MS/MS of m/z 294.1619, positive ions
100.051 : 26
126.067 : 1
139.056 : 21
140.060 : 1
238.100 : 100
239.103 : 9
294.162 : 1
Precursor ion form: [M+H]+
Neutral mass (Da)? 293.1540
Suggest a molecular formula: C15H20FN3O2
What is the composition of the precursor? C15H21FN3O2+
Which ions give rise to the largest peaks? 238.100 C11H13FN3O2+; 139.056 C8H8FO+; 100.051 C3H6N3O+
Q: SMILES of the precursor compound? Fc1cccc(OCCn2c(C)nn(C(C)(C)C)c2=O)c1
What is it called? 1-tert-butyl-4-[2-(3-fluorophenoxy)ethyl]-3-methyl-4,5-dihydro-1H-1,2,4-triazol-5-one
MS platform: Bruker timsTOF Pro 2
Which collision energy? 20 eV
Collision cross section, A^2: 164.9
